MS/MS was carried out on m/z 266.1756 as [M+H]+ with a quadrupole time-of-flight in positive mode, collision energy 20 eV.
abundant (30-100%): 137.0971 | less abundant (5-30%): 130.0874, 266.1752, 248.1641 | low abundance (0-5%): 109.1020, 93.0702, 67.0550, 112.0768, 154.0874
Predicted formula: C15H23NO3
Observed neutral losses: H2O (water) to 248.1641
Structural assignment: CC1CCC(=CC(=O)N2CCCC(C(=O)O)C2)CC1
Exam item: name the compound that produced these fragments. 1-[2-(4-methylcyclohexylidene)acetyl]piperidine-3-carboxylic acid
